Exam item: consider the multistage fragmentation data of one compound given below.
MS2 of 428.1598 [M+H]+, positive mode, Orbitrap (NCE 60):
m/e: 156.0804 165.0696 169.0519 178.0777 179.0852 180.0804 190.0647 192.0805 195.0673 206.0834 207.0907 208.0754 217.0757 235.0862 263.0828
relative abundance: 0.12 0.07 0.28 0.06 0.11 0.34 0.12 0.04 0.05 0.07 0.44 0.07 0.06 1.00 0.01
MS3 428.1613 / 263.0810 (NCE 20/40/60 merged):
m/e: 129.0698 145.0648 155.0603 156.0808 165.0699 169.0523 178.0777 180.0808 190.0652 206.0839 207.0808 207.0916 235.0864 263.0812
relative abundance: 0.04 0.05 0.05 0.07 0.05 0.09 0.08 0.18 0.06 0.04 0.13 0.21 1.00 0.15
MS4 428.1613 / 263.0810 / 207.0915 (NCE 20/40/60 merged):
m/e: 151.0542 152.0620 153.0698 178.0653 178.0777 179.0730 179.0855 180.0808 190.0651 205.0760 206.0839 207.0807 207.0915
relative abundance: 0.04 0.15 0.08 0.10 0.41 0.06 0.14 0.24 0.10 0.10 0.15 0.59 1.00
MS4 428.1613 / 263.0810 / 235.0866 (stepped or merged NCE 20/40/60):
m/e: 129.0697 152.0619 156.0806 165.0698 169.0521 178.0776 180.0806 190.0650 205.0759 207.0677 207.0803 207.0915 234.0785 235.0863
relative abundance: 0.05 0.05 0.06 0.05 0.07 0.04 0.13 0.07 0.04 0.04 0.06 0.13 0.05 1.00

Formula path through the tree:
C25H22N3O4+, minus C9H11NO2 gives C16H11N2O2+, minus C2O2 gives C14H11N2+
C25H22N3O4+, minus C9H11NO2 gives C16H11N2O2+, minus CO gives C15H11N2O+
{"formula": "C25H21N3O4", "smiles": "O=C(Cn1nc(-c2ccc3ccccc3c2)ccc1=O)NC(Cc1ccccc1)C(=O)O"}
